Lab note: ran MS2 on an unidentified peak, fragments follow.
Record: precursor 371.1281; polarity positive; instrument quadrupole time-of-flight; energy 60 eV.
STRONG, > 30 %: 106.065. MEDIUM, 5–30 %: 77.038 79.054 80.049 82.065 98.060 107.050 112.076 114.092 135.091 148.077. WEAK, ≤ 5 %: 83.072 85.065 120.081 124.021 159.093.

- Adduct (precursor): [M+H]+
- Uncharged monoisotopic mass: 370.1199
- What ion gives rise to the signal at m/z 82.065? C5H8N+
- Loss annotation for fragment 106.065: C9H15NO6S
- What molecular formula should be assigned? C16H22N2O6S
- double_bond_equivalents: 7
- Structure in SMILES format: COCC1(C(=O)O)CCCN1S(=O)(=O)c1cc(NC(C)=O)ccc1C
